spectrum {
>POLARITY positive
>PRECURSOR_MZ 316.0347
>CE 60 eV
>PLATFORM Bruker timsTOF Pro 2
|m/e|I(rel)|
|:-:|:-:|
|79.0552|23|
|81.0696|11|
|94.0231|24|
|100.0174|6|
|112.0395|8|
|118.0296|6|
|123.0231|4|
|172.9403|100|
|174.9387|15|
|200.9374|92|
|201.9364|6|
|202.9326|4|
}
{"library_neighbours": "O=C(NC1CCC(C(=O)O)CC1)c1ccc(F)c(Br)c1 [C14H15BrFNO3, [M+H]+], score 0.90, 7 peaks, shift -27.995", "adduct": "[M+H]+", "neutral_mass": "315.0270", "formula": "C13H15BrFNO2", "fragments": "172.9403 C6H3BrF+; 94.0231 C6H3F+; 81.0696 C6H9+", "groups": "amide, alcohol, benzene ring, aryl fluoride, aryl bromide", "smiles": "O=C(NC(CCO)C1CC1)c1c(F)cccc1Br"}
